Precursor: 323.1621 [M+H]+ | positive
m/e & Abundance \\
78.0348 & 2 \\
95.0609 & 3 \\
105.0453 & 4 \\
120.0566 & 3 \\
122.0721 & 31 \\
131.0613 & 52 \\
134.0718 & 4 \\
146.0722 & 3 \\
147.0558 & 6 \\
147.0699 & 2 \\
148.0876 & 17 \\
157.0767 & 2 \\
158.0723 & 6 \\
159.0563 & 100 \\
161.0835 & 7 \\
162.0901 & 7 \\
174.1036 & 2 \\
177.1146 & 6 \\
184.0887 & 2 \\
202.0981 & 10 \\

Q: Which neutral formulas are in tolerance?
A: C17H18N6O (+1.9 ppm), C16H23ClN4O (-3.8 ppm), C22H20F2 (+4.7 ppm); 39 CHNOPSFCl formulas within 10 ppm
Q: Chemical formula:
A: C17H18N6O
Q: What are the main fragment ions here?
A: 159.0563 C9H7N2O+, 131.0613 C8H7N2+, 122.0721 C6H8N3+
Q: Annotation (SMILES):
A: O=c1cc(CN2CCN(c3cnccn3)CC2)nc2ccccn12
Q: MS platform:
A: Bruker timsTOF Pro 2
Q: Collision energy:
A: 40 eV
Q: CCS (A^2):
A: 179.6
